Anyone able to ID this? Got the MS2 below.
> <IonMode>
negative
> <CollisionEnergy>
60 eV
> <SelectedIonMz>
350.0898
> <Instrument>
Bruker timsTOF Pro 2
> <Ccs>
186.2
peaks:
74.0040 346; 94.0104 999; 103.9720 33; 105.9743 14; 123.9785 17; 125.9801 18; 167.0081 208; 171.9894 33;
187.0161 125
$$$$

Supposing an [M-H]- ion, M works out to 350.0898 + 1.0073 = 351.0971 Da.
Taking C15H15F2N5OS from the 91 candidates at 10 ppm (+1.5 ppm error, RDBE 10).
Major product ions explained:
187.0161 C7H5F2N2S-, loss of C8H9N3O
167.0081 C7H4FN2S-, loss of C8H10FN3O
74.0040 C5N-, loss of C10H14F2N4OS
Result: 3-(difluoromethyl)-1-methyl-N-(4,5,6,7-tetrahydro-1H-indazol-5-yl)-1H-thieno[2,3-c]pyrazole-5-carboxamide | C15H15F2N5OS | c12cn[nH]c1CCC(NC(=O)c1cc3c(C(F)F)nn(C)c3s1)C2
